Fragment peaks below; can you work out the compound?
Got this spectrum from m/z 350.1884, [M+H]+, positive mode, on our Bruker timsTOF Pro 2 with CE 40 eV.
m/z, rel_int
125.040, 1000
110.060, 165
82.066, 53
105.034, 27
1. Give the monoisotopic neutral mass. 349.1802
2. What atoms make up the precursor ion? C18H25FN3O3+
3. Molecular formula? C18H24FN3O3
4. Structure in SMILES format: Cc1noc(C)c1CN(C)C(=O)NCc1ccc(OC(C)C)c(F)c1
5. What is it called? 3-[(3,5-dimethyl-1,2-oxazol-4-yl)methyl]-1-{[3-fluoro-4-(propan-2-yloxy)phenyl]methyl}-3-methylurea
